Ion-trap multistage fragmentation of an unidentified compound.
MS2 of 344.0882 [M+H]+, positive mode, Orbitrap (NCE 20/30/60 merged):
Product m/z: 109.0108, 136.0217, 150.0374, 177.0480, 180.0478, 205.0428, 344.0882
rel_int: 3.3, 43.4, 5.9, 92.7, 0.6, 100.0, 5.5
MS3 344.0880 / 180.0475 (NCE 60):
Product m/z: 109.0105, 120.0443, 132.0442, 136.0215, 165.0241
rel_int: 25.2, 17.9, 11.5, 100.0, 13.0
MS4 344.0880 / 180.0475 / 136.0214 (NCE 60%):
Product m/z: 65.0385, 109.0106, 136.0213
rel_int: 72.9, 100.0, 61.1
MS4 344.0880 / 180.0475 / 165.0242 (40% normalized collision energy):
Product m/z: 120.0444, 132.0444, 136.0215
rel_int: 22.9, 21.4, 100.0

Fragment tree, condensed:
C17H18N3OS2+, minus C8H8N2S gives C9H10NOS+, minus C2H4O gives C7H6NS+
C17H18N3OS2+, minus C8H8N2S gives C9H10NOS+, minus CH3 gives C8H7NOS+
formula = C17H17N3OS2
smiles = CSc1ccccc1NC(=O)CN(C)c1nc2ccccc2s1
